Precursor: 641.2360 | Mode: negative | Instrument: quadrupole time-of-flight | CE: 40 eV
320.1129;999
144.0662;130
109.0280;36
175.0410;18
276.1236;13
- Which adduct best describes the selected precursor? [2M-H]-
- Formula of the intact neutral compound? C16H19NO6
- Candidate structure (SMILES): c1cccc2c1OC(C(=O)NC1(C(=O)O)CCOCC1)C(C)O2
